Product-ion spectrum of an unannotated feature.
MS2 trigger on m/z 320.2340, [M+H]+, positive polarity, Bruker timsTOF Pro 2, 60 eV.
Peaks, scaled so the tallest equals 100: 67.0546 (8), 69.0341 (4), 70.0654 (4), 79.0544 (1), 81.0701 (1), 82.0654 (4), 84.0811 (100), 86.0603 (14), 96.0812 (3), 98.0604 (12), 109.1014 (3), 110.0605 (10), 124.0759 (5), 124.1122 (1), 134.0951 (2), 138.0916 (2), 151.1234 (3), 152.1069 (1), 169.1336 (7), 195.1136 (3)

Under [M+H]+, neutral M equals 320.2340 - 1.0073 = 319.2267 Da.
The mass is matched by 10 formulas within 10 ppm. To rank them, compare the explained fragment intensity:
C18H29N3O2 +2.3 ppm, 97%
C11H26FN9O +7.2 ppm, 96%
C15H30FN3O3 -1.2 ppm, 84%
C15H33N3O2S -8.2 ppm, 84%
C16H34NO3P -2.8 ppm, 80%
Result: C18H29N3O2 (+2.3 ppm, RDBE 6). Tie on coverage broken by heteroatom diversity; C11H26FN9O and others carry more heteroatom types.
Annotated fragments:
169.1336 C9H17N2O+, loss of C9H13NO
124.0759 C7H10NO+, loss of C11H20N2O
110.0605 C6H8NO+, loss of C12H22N2O
98.0604 C5H8NO+, loss of C13H22N2O
86.0603 C4H8NO+, loss of C14H22N2O
84.0811 C5H10N+, loss of C13H20N2O2; tetrahydropyridinium (piperidine type)
67.0546 C5H7+, loss of C13H23N3O2
Candidate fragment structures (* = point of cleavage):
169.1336 *N1CCCC(N2CCCC2=O)C1
98.0604 *C(*)N1CCCC1=O
86.0603 *N1CCCC1=O
84.0811 *C1CCCN(*)C1
Confirmed: O=C(NCC1CC2CCC1C2)N1CCCC(N2CCCC2=O)C1 (C18H29N3O2).
